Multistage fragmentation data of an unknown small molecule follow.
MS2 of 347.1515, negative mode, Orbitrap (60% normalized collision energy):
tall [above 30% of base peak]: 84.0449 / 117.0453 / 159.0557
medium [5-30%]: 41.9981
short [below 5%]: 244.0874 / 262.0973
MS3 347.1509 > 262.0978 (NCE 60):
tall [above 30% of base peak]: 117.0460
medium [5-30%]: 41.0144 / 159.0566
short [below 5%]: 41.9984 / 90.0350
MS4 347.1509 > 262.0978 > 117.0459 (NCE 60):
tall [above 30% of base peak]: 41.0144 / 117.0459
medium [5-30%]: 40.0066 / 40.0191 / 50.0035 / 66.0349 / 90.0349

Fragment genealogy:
C20H19N4O2- -(C4H7NO)-> C16H12N3O- -(C9H7NO)-> C7H5N2-
Question: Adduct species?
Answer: [M-H]-
Question: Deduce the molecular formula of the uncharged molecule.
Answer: C20H20N4O2
Question: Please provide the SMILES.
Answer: O=C(NC(CN1CCCC1=O)c1ccccc1)c1cccc2cn[nH]c12
